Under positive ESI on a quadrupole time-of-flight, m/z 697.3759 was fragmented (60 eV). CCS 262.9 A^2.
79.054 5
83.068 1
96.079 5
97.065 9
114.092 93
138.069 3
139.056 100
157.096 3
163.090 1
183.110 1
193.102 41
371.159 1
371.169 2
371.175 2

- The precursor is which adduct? [2M+H]+
- what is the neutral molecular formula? C19H25FN2O3
- Identity: 1-{1-[4-(cyclopropylmethoxy)-3-fluorophenyl]ethyl}-3-{7-oxabicyclo[2.2.1]heptan-2-yl}urea
- Inferred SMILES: CC(NC(=O)NC1CC2CCC1O2)c1ccc(OCC2CC2)c(F)c1
